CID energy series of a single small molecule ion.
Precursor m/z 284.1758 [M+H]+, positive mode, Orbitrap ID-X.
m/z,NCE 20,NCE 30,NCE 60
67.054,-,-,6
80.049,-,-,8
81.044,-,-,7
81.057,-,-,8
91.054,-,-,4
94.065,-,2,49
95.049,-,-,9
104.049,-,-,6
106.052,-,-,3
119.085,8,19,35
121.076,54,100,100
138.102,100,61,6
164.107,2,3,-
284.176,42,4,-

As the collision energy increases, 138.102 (C7H12N3+) gives way to 121.076 (C7H9N2+) as the dominant ion.
Fragments	138.102 C7H12N3+, 121.076 C7H9N2+, 119.085 C9H11+, 94.065 C6H8N+
Formula	C17H21N3O
Smiles	CCc1cccc(CC(=O)NC2CCc3[nH]ncc3C2)c1
